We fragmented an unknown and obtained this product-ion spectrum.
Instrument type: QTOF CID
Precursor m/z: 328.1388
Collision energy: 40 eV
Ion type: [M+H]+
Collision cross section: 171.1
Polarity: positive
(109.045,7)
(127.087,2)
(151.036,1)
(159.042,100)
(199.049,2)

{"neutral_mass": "327.1307", "precursor_ion": "C14H17F3N5O+", "fragments": "159.042 C8H6F3+; 109.045 C7H6F+", "formula": "C14H16F3N5O", "rdbe": "8", "groups": "benzene ring; trifluoromethyl", "smiles": "FC(F)(F)c1ccc(Cn2nnnc2N2CCCOCC2)cc1"}
